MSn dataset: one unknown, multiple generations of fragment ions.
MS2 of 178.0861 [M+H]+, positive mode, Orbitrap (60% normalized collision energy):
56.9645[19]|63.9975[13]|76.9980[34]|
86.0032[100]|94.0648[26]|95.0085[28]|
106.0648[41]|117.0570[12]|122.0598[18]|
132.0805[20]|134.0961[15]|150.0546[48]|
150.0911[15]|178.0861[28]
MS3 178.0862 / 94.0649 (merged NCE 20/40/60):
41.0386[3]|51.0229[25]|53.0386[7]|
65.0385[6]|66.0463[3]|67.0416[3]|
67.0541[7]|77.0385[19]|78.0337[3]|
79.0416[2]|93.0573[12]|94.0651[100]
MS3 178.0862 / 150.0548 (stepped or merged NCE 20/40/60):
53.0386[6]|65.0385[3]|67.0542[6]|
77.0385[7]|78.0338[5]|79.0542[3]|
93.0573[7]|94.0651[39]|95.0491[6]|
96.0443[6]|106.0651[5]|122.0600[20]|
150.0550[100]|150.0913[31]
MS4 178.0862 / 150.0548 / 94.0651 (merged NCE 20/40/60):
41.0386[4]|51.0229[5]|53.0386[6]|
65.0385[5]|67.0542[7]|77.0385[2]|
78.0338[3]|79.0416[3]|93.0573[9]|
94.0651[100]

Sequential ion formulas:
C10H12NO2+, minus C4H4O2 gives C6H8N+
C10H12NO2+, minus C2H4 gives C8H8NO2+, minus C2O2 gives C6H8N+
Which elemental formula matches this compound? C10H11NO2. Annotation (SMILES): O=C(O)c1ccnc2c1CCCC2.
